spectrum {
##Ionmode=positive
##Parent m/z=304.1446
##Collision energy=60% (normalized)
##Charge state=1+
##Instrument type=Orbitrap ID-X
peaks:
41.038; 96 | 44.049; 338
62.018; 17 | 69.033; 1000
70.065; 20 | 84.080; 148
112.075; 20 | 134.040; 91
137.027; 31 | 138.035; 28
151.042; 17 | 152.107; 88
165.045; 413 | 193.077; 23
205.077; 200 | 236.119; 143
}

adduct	[M+H]+
formula	C16H18FN3O2
smiles	CN(CC1CN(c2nc3ccc(F)cc3o2)C1)C(=O)C1CC1
